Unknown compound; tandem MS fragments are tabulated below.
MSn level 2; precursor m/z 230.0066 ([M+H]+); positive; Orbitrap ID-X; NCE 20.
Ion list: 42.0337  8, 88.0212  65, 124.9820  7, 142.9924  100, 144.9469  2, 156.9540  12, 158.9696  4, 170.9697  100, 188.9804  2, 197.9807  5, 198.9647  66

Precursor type [M+H]+; M(neutral) = 230.0066 - 1.0073 = 228.9993 Da.
Mass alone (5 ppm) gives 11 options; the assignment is C5H12NO3PS2, error -1.3 ppm, RDBE 1.
Fragments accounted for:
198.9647 C4H8O3PS2+, loss of methylamine (CH5N)
170.9697 C3H8O2PS2+, loss of C2H5NO
156.9540 C2H6O2PS2+, loss of C3H7NO
88.0212 C3H6NS+, loss of C2H7O3PS
42.0337 C2H4N+, loss of C3H9O3PS2
The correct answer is dimethoate, C5H12NO3PS2, SMILES CNC(=O)CSP(=S)(OC)OC.
